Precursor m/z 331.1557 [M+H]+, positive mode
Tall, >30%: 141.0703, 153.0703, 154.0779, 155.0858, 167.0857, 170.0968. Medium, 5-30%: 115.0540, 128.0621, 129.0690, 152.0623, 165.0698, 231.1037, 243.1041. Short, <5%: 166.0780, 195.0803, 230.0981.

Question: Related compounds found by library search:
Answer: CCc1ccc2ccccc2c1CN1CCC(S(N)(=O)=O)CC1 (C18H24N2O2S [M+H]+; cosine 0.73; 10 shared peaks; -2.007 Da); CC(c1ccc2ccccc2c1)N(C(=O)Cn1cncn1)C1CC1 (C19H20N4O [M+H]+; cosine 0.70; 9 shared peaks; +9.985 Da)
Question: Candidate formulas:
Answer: C20H18N4O (+1.1 ppm), C19H23ClN2O (-4.4 ppm), C19H22O5 (+5.1 ppm); 51 CHNOPSFCl formulas within 10 ppm
Question: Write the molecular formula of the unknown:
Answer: C20H18N4O
Question: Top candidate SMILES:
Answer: O=C(Cn1nnc2ccccc21)NCCc1cccc2ccccc12
Question: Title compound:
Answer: 2-(1H-1,2,3-benzotriazol-1-yl)-N-[2-(naphthalen-1-yl)ethyl]acetamide
Question: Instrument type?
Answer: Bruker timsTOF Pro 2
Question: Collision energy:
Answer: 40 eV
Question: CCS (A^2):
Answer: 171.9
